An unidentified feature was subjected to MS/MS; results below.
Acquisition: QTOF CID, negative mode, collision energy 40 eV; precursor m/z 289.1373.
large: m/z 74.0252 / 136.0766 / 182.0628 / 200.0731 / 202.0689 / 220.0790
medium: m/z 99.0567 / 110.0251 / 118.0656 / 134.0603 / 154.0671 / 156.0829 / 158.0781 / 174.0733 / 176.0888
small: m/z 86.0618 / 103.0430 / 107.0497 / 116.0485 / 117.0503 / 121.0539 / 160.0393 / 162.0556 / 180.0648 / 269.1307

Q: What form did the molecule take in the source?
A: [M-H]-
Q: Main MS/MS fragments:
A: 220.0790 C9H12F2NO3-; 202.0689 C9H10F2NO2-; 182.0628 C9H9FNO2-; 136.0766 C8H10NO-; 134.0603 C8H8NO-
Q: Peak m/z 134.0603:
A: C8H8NO-
Q: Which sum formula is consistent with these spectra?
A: C13H20F2N2O3
Q: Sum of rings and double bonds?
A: 4
Q: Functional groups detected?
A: amide, morpholine
Q: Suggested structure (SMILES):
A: O=C(NCC(=O)N1CCOCC1)C1CCC(F)(F)CC1
